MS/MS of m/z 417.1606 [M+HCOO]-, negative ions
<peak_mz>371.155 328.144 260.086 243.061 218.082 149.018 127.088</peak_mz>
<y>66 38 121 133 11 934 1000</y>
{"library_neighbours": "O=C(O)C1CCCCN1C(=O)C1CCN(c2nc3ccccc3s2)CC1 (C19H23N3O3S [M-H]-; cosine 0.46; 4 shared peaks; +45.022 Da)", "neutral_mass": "372.1620", "formula": "C19H24N4O2S", "smiles": "NC(=O)C1CCCN(C(=O)C2CCN(c3nc4ccccc4s3)CC2)C1", "instrument": "Bruker timsTOF Pro 2", "collision_energy": "40 eV", "ccs": "204.5"}
